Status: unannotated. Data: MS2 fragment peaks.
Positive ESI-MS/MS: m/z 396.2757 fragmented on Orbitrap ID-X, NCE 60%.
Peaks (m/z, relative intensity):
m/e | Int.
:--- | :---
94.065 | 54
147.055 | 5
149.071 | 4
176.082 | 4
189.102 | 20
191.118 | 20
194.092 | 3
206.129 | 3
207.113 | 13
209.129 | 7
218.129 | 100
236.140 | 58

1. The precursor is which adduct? [M+H]+
2. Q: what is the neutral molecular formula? C23H33N5O
3. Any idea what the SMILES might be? c12c(C(=O)N3CCCCC3)nn(CCC)c1CCC(NCCc1ccncc1)C2
